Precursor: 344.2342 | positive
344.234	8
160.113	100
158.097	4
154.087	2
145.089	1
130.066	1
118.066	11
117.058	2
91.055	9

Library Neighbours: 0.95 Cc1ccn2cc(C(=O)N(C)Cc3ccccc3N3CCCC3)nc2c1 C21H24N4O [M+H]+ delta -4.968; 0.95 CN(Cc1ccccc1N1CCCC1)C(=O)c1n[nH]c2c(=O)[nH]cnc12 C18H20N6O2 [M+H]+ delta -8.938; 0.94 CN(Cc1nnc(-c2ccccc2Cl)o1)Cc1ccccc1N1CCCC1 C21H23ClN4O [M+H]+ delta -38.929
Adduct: [M+H]+
Neutral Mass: 343.2260
Candidate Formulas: C12H31ClFN7O (+1.9 ppm), C20H29N3O2 (+2.8 ppm), C14H31F2N3O4 (-3.9 ppm), C13H26FN9O (+7.3 ppm); 20 CHNOPSFCl formulas within 10 ppm
Formula: C20H29N3O2
Fragments: 160.113 C11H14N+, 118.066 C8H8N+, 91.055 C7H7+
Smiles: CN(Cc1ccccc1N1CCCC1)C(=O)CNC(=O)C1CCCC1
Name: 2-(cyclopentylformamido)-N-methyl-N-{[2-(pyrrolidin-1-yl)phenyl]methyl}acetamide
Instrument: Bruker timsTOF Pro 2
Collision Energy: 20/40/60 eV combined
Ccs: 181.1
